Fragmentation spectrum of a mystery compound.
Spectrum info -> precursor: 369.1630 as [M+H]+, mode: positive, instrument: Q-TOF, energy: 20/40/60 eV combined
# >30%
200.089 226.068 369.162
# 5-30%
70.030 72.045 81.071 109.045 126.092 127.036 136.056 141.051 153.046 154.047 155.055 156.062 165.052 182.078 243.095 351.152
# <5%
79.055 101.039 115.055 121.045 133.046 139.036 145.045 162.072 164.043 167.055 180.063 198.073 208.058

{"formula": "C18H22F2N2O4", "smiles": "O=C(O)C1CCC(NC(=O)N2CCOC(c3ccc(F)c(F)c3)C2)CC1"}
